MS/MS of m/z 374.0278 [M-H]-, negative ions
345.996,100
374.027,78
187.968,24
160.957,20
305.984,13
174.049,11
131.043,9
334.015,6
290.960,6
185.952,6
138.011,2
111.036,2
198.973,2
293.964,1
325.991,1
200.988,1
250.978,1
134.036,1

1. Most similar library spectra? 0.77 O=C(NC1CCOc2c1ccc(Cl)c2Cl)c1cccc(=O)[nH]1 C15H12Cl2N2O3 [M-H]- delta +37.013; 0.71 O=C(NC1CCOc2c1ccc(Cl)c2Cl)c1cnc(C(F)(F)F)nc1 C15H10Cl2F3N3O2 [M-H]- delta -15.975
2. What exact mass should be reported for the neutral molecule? 375.0353
3. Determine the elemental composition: C15H13Cl2F2N3O2
4. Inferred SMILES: Cn1ncc(C(=O)NC2CCOc3c2ccc(Cl)c3Cl)c1C(F)F
5. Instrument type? Bruker timsTOF Pro 2
6. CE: 20/40/60 eV combined
7. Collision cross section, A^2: 192.8
